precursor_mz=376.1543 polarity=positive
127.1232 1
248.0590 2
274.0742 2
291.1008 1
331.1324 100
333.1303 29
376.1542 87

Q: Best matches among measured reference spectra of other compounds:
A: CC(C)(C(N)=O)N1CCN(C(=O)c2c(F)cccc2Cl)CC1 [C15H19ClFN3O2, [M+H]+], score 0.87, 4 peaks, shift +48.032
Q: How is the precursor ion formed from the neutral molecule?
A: [M+H]+
Q: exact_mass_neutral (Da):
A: 375.1462
Q: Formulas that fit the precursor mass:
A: C18H22ClN5O2 (+2.2 ppm), C14H30ClNO6S (-3.2 ppm), C20H25NO4S (-9.1 ppm), C18H27ClFNO2S (+9.4 ppm); 91 CHNOPSFCl formulas within 10 ppm
Q: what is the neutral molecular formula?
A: C18H22ClN5O2
Q: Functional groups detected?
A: amide, tertiary amine, benzene ring, piperazine, pyrazole, aryl chloride
Q: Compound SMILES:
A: CC(C)(C(N)=O)N1CCN(C(=O)c2ccn(-c3cccc(Cl)c3)n2)CC1
Q: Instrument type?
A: Bruker timsTOF Pro 2
Q: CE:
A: 20 eV
Q: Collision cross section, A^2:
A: 195.7
